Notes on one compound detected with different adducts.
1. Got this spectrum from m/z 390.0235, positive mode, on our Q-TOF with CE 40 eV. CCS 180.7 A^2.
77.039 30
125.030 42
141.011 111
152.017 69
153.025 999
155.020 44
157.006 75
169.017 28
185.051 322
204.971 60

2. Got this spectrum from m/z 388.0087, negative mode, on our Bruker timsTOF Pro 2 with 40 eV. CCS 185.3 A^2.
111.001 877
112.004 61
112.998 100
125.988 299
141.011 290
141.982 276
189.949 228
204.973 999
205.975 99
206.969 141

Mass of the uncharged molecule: 389.0162 from 390.0235 as [M+H]+; 389.0160 from 388.0087 as [M-H]-.
1. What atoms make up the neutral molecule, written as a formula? C15H16ClNO5S2
2. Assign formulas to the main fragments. from the [M-H]- precursor, 204.973 C7H6ClO3S-, 189.949 C6H3ClO3S-, 141.011 C7H6ClO-, 111.001 C6H4Cl-
3. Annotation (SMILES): COC(=O)c1c(NS(=O)(=O)c2ccc(OC)c(Cl)c2)sc(C)c1C
